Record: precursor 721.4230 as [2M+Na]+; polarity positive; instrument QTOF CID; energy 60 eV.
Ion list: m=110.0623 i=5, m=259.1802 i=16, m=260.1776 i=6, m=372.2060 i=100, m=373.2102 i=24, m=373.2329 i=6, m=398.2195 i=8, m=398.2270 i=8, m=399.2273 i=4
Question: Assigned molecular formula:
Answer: C19H28FN3O2
Question: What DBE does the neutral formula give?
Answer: 7
Question: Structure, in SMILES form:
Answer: CC1CCCC(CNC(=O)N2CCC(Oc3ncccc3F)CC2)C1
